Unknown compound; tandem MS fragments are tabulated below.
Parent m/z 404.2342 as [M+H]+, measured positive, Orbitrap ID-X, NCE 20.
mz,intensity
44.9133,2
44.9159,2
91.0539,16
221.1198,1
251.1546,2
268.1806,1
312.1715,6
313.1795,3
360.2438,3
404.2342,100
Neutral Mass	403.2260
Precursor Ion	C25H30N3O2+
Fragments	313.1795 C18H23N3O2+; 312.1715 C18H22N3O2+; 91.0539 C7H7+
Neutral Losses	C7H8 (toluene) to 312.1715
Diagnostic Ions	91.0539 = benzyl/tropylium
Formula	C25H29N3O2
Rdbe	13
Class	Quinolines and derivatives / Indoloquinolines
Groups	tertiary amine; carbamate; benzene ring; indole; piperidine
Name	metergoline
Smiles	N(CC1CC2c3cccc4c3c(cn4C)CC2N(C)C1)C(=O)OCc1ccccc1
